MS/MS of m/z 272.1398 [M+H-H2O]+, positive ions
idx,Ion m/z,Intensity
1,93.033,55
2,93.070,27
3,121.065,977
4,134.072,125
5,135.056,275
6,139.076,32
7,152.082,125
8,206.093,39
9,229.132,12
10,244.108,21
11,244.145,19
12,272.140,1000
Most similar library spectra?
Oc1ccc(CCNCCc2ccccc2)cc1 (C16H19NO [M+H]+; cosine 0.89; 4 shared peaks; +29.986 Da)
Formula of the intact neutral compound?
C15H19N3O3
Top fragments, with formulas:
152.082 C7H10N3O+; 135.056 C7H7N2O+; 134.072 C7H8N3+; 121.065 C8H9O+; 93.033 C6H5O+
What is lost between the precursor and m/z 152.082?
C8H8O
Groups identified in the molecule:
carboxylic acid, amide, pyrazole
What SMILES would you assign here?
C12CCC(C1)C(NC(=O)c1cc3n(n1)CCC3)C2C(=O)O
MS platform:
Bruker timsTOF Pro 2
Which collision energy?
20 eV
Collision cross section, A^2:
161.7
